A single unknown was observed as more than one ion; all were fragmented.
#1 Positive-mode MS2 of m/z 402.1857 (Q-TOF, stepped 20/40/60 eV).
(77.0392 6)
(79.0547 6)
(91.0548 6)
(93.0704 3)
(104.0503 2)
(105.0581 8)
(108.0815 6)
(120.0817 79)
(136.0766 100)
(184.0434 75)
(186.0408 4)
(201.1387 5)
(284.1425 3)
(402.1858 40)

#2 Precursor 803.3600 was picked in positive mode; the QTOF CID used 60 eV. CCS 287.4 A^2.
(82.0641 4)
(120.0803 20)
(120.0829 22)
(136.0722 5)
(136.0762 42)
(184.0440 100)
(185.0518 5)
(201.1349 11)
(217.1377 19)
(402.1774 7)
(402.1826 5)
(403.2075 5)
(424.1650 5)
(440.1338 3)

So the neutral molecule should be 401.1784 from 402.1857 as [M+H]+, 401.1764 from 803.3600 as [2M+H]+.
Q: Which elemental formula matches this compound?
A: C21H27N3O3S
Q: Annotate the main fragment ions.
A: from the [M+H]+ precursor, 184.0434 C8H10NO2S+, 136.0766 C8H10NO+, 120.0817 C8H10N+, 105.0581 C7H7N+, 77.0392 C6H5+
Q: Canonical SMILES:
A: CN(C)c1ccc(S(=O)(=O)NCC2CCN(C(=O)Cc3ccccc3)C2)cc1
